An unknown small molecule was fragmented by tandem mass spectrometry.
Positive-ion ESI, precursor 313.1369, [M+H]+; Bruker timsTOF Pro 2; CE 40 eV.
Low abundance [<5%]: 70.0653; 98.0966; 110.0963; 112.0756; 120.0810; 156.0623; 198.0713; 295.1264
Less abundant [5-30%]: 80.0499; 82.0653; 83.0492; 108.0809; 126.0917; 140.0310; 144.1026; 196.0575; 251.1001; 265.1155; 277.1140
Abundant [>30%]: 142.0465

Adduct [M+H]+ -> M = 313.1369 - 1.0073 = 312.1296 Da
formula_candidates=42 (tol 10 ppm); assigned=C15H18F2N2O3; error=+3.4 ppm; rdbe=7
Assign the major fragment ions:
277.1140 C15H15F2N2O+, loss of two waters (H4O2)
265.1155 C14H15F2N2O+, loss of CH4O2
196.0575 C10H8F2NO+, loss of C5H11NO2
144.1026 C7H14NO2+, loss of C8H5F2NO
142.0465 C7H6F2N+, loss of C8H13NO3
126.0917 C7H12NO+, loss of C8H7F2NO2
108.0809 C7H10N+, loss of C8H9F2NO3
82.0653 C5H8N+, loss of C10H11F2NO3
80.0499 C5H6N+, loss of C10H13F2NO3
These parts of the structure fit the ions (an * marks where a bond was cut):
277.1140 *CC1CC(*)CN1C1CCN(c2c(F)cccc2F)C1=O
265.1155 *C1CC(*)N(C2CCN(c3c(F)cccc3F)C2=O)C1
196.0575 *C1CCN(c2c(F)cccc2F)C1=O
144.1026 *CC(*)N1CC(O)CC1CO
It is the C15H18F2N2O3 compound drawn as O=C1C(N2CC(O)CC2CO)CCN1c1c(F)cccc1F.
Isomers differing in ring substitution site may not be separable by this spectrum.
